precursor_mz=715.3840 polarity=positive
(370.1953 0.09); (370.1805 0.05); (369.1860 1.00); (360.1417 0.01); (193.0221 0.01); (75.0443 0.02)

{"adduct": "[2M+Na]+", "neutral_mass": "346.1980", "formula": "C16H25F3N4O", "precursor_ion": "C32H50F6N8NaO2+", "instrument": "Bruker timsTOF Pro 2", "collision_energy": "stepped 20/40/60 eV", "ccs": "256.1"}
